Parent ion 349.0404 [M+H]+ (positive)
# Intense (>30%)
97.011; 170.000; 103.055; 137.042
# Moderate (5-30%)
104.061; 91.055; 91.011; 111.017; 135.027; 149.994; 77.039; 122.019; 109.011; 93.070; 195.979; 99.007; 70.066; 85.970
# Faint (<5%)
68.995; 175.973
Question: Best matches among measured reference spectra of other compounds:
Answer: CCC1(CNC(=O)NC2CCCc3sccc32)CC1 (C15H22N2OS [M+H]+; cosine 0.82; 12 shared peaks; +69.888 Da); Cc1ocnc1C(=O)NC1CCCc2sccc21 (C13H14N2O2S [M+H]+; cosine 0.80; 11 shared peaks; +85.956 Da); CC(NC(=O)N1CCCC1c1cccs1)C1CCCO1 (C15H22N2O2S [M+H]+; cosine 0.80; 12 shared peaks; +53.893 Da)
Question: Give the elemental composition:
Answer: C12H11F3N4OS2
Question: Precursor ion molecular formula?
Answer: C12H12F3N4OS2+
Question: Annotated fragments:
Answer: 170.000 C3H3F3N3S+, 149.994 C3H2F2N3S+, 137.042 C8H9S+, 135.027 C8H7S+, 97.011 C5H5S+
Question: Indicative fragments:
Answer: 70.066 = pyrrolinium (proline/pyrrolidine immonium)
Question: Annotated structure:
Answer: C1CCC(c2cccs2)N1C(=O)Nc1nnc(C(F)(F)F)s1
Question: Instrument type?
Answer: Bruker timsTOF Pro 2
Question: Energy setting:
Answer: 60 eV
Question: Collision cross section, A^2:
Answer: 167.8
